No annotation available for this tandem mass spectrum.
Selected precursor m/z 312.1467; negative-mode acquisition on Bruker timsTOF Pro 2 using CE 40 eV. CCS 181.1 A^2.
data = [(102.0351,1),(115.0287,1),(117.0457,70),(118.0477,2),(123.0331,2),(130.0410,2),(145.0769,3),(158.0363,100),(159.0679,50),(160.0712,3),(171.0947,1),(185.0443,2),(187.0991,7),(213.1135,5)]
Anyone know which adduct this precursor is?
[M-H]-
Looking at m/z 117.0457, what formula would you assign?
C7H5N2-
What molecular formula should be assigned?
C16H19N5O2
Ring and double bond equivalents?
10
Which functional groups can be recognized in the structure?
amide; benzene ring
Annotated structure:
CCN(CC(=C)C)C(=O)C(=O)Nc1ccc(-n2cncn2)cc1
